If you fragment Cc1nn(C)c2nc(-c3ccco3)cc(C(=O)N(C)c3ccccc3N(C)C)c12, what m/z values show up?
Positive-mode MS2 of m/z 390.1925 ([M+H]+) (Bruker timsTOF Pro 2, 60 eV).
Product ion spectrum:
81.034 15%
116.050 21%
142.055 18%
143.061 23%
144.051 13%
157.075 12%
158.071 14%
169.065 25%
170.068 13%
171.059 31%
183.080 17%
184.086 42%
185.081 11%
186.067 10%
197.059 12%
212.083 100%
CCS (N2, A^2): 197.6
